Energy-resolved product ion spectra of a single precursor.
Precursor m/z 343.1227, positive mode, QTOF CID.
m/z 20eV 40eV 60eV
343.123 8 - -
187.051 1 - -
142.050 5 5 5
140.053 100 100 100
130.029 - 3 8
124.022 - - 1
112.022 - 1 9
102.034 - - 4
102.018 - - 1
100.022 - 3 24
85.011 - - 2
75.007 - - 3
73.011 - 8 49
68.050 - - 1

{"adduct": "[M+H]+", "fragments": "140.053 C7H10NS+; 100.022 C4H6NS+", "formula": "C17H18N4O2S", "name": "2-[(4-cyanophenyl)formamido]-N-[2-(5-methyl-1,3-thiazol-2-yl)propan-2-yl]acetamide", "smiles": "Cc1cnc(C(C)(C)NC(=O)CNC(=O)c2ccc(C#N)cc2)s1"}
